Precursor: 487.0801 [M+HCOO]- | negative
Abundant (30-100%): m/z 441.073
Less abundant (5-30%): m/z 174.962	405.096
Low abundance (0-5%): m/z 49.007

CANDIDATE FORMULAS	C21H21ClF2O4S (+0.4 ppm), C15H16F5N4O4P (-2.3 ppm), C18H18F3N4O2PS (-4.8 ppm); 175 CHNOPSFCl formulas within 5 ppm
FORMULA	C21H21ClF2O4S
NEUTRAL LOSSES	CH2O2 (formic acid from the adduct) to 441.073
SMILES	O=C(O)CCC1CCC(c2cc(F)ccc2F)(S(=O)(=O)c2ccc(Cl)cc2)CC1
INSTRUMENT	Orbitrap ID-X
COLLISION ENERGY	NCE 20
